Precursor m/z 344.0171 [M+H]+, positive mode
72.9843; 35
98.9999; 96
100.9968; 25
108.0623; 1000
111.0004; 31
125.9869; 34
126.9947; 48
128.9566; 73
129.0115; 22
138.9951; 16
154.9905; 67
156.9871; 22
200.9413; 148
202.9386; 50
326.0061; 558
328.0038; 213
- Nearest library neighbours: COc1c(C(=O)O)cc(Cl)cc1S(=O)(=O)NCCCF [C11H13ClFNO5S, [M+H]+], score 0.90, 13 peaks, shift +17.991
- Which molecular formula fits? C11H12ClF2NO5S
- Give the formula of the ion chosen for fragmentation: C11H13ClF2NO5S+
- Annotate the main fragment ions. 326.0061 C11H11ClF2NO4S+; 200.9413 C7H2ClO3S+; 126.9947 C6H4ClO+
- Which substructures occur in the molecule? carboxylic acid, methoxy, sulfonamide, benzene ring, aryl chloride
- Structure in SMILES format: COc1c(C(=O)O)cc(Cl)cc1S(=O)(=O)N(C)CC(F)F
- Instrument: Bruker timsTOF Pro 2
- Energy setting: stepped 20/40/60 eV
- Collision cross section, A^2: 163.3
